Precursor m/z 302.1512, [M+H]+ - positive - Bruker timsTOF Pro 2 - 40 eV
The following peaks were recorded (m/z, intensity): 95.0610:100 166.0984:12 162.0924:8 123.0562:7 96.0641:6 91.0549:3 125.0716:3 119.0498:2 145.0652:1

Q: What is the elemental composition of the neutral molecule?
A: C16H19N3O3
Q: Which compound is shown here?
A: 1-[5-(hydroxymethyl)-2,3,4,5-tetrahydro-1,4-benzoxazepin-4-yl]-2-(1-methyl-1H-pyrazol-4-yl)ethan-1-one
Q: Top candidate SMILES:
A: Cn1cc(CC(=O)N2CCOc3ccccc3C2CO)cn1
